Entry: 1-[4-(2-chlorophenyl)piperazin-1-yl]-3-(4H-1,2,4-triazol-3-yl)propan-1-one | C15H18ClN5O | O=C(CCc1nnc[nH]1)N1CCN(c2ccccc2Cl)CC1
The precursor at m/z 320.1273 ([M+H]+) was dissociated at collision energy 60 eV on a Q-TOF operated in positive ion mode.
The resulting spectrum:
69.046|3;70.041|2;91.055|5;
96.056|100;117.058|3;118.066|25;
119.073|21;124.051|7;140.027|2;
154.042|27
